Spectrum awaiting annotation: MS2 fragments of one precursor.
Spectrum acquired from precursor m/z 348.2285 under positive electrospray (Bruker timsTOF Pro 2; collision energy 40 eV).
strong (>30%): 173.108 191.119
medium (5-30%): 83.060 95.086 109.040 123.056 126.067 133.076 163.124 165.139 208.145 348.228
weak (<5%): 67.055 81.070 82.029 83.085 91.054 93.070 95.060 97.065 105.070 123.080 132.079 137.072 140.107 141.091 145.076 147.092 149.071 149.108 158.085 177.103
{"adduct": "[M+H]+", "formula": "C19H29N3O3", "smiles": "Cn1cc(C(=O)NC2CCOC3(CCOC3)C2)c(C2CCCCC2)n1", "name": "3-cyclohexyl-N-{2,6-dioxaspiro[4.5]decan-9-yl}-1-methyl-1H-pyrazole-4-carboxamide"}
